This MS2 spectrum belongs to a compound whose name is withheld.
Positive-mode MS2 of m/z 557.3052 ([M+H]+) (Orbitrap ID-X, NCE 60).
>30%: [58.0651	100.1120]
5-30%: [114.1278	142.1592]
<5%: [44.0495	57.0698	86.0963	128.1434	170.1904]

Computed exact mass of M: 556.2971
Which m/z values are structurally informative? 57.0698 = butyl cation
Which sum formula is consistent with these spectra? C31H44N2O5S
Structure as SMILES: CCCCc1oc2ccc(NS(C)(=O)=O)cc2c1C(=O)c1ccc(OCCCN(CCCC)CCCC)cc1
Name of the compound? Dronedarone
